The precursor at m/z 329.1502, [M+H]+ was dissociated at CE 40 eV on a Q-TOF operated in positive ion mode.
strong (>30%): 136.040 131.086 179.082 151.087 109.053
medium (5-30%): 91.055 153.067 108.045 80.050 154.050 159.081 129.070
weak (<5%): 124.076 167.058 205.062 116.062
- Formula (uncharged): C18H20N2O4
- SMILES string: CC(NC(=O)c1ccn(C)c(=O)c1)C(Cc1ccccc1)C(=O)O
